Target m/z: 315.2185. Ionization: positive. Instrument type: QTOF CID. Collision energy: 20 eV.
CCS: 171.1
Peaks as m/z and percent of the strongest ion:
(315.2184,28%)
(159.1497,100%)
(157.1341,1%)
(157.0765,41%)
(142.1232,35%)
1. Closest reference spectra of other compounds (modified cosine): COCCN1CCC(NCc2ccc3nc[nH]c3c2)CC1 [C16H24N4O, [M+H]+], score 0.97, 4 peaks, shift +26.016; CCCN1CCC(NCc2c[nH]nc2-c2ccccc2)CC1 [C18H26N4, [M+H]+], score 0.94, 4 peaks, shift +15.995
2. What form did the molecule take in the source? [M+H]+
3. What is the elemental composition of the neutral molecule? C18H26N4O
4. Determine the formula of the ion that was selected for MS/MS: C18H27N4O+
5. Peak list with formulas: 159.1497 C8H19N2O+; 157.0765 C10H9N2+; 142.1232 C8H16NO+
6. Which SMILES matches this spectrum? C(CN1CCC(NCc2c[nH]nc2-c2ccccc2)CC1)OC
